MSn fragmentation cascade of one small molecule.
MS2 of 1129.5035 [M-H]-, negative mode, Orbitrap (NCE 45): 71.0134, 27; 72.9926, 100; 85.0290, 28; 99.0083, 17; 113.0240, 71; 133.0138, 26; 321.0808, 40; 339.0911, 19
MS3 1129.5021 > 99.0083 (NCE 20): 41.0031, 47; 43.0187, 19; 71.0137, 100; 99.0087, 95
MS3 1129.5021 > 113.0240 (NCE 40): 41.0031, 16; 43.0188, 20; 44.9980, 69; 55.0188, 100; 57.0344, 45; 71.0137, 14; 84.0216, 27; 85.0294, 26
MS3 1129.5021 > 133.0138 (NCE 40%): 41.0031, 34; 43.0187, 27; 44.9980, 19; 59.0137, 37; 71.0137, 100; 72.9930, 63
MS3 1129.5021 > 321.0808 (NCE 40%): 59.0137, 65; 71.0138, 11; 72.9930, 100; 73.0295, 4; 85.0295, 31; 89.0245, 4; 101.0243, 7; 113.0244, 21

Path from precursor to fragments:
C54H81O25- -(C50H78O22)-> C4H3O3-
C54H81O25- -(C49H76O22)-> C5H5O3-
C54H81O25- -(C50H76O20)-> C4H5O5-
C54H81O25- -(C42H64O15)-> C12H17O10-
{"formula": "C54H82O25", "class": "Prenol lipids / Terpene glycosides", "smiles": "CC1OC(OC2C(OC3C(OC4C(OC5CCC6(C)C(CCC7(C)C6CC=C6C8CC(C)(C(=O)O)CCC8(C)CCC67C)C5(C)C)OC(C(=O)O)C(O)C4O)OC(C(=O)O)C(O)C3O)OC(C(=O)O)C(O)C2O)C(O)C(O)C1O"}
